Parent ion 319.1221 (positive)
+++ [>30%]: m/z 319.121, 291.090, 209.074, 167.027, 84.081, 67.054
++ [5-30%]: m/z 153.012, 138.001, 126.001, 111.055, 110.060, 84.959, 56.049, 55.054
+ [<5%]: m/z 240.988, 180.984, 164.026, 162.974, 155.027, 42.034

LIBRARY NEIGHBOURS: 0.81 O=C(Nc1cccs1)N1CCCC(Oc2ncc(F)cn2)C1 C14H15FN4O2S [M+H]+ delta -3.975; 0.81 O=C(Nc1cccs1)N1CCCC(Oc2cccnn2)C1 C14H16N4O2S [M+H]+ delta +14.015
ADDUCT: [M+H]+
FORMULA: C15H18N4O2S
PRECURSOR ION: C15H19N4O2S+
DIAGNOSTIC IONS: 84.081 = tetrahydropyridinium (piperidine type)
SMILES: O(c1ccc(C)nn1)C1CCN(C(=O)Nc2cccs2)CC1
INSTRUMENT: Orbitrap ID-X
COLLISION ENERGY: stepped or merged NCE 15/20/45/60
